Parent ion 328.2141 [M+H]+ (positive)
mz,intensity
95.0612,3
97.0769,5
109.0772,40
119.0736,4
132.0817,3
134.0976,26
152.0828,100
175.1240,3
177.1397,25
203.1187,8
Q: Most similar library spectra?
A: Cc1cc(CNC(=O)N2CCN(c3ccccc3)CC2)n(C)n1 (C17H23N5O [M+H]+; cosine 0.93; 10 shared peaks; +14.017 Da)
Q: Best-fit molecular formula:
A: C18H25N5O
Q: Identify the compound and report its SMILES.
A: N1(C(=O)NCc2cc(C)nn2C)CCN(c2ccccc2C)CC1
Q: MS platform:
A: Bruker timsTOF Pro 2
Q: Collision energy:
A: 40 eV
Q: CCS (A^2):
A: 189.9
